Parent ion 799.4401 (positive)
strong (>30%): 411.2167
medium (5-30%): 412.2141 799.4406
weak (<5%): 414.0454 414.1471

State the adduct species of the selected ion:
[2M+Na]+
Anyone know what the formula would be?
C24H28N4O
Which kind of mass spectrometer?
Bruker timsTOF Pro 2
Energy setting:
20 eV
